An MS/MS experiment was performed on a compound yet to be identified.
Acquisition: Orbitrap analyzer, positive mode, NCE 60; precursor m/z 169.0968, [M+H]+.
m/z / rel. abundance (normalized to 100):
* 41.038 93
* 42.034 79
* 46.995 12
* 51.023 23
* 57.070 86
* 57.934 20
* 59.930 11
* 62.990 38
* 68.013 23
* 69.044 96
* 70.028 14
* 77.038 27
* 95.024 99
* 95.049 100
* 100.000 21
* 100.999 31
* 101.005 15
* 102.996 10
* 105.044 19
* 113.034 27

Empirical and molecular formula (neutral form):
C8H12N2O2
Structure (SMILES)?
CC(C)Cn1cc(C(=O)O)cn1
